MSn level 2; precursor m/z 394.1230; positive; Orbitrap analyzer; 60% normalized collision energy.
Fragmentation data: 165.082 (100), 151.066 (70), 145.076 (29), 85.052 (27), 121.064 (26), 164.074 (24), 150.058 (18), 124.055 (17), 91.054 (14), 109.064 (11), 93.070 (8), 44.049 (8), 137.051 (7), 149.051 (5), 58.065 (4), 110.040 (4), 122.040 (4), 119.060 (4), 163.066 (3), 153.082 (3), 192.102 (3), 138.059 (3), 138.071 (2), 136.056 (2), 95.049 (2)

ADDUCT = [M+H]+
PRECURSOR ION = C18H21FN3O4S+
FRAGMENTS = 165.082 C9H10FN2+; 151.066 C8H8FN2+; 145.076 C9H9N2+; 121.064 C8H9O+; 85.052 C4H7NO+
FORMULA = C18H20FN3O4S
RDBE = 10
SMILES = Cc1cccc(OCC(=O)NCCN2c3cc(F)ccc3N(C)S2(=O)=O)c1
